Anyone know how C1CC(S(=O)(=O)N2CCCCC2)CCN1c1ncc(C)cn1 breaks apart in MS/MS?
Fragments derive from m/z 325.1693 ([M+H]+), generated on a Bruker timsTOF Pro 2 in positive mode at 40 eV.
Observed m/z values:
93.0452 44 C5H5N2+
110.0717 27 C5H8N3+
120.0563 24 C6H6N3+
122.0719 999 C6H8N3+
134.0720 28 C7H8N3+
136.0878 33 C7H10N3+
148.0874 594 C8H10N3+
161.0952 32
162.1028 28 C9H12N3+
174.1030 40 C10H12N3+
176.1188 681 C10H14N3+
